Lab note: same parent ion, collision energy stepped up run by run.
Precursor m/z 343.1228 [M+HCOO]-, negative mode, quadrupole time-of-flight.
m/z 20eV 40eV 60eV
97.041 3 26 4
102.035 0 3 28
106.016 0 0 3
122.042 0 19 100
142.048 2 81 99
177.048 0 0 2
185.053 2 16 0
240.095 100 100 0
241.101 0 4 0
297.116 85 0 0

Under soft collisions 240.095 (C11H12F2N3O-) leads; under hard collisions 122.042 (C7H5FN-) leads.
Q: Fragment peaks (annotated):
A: 297.116 C13H15F2N4O2-; 240.095 C11H12F2N3O-; 185.053 C8H7F2N2O-; 142.048 C7H6F2N-; 122.042 C7H5FN-; 102.035 C7H4N-; 97.041 C4H5N2O-
Q: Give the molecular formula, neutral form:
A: C13H16F2N4O2
Q: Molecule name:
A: 1-{1-[6-(1,1-difluoroethyl)pyridine-3-carbonyl]azetidin-3-yl}-3-methylurea
Q: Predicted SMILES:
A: c1(C(=O)N2CC(NC(=O)NC)C2)ccc(C(C)(F)F)nc1
